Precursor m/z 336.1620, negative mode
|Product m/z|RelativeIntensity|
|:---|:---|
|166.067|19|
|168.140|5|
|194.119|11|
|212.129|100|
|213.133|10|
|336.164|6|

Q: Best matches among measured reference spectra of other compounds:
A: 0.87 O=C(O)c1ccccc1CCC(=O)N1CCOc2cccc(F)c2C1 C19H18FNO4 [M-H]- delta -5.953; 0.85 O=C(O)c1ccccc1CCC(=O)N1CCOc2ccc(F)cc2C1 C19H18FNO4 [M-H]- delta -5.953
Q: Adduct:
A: [M-H]-
Q: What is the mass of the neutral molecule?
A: 337.1689
Q: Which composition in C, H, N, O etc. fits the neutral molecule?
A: C18H24FNO4
Q: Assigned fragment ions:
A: 212.129 C11H18NO3-; 194.119 C11H16NO2-; 168.140 C10H18NO-; 166.067 C9H9FNO-
Q: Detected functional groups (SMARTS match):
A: carboxylic acid, amide, benzene ring, aryl fluoride
Q: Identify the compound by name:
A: 3-(8-fluoro-2,3,4,5-tetrahydro-1,4-benzoxazepine-4-carbonyl)-3,5-dimethylhexanoic acid
Q: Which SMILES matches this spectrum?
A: CC(C)CC(C)(CC(=O)O)C(=O)N1CCOc2cc(F)ccc2C1
Q: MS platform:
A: Bruker timsTOF Pro 2
Q: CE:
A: 20 eV
Q: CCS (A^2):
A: 178.9
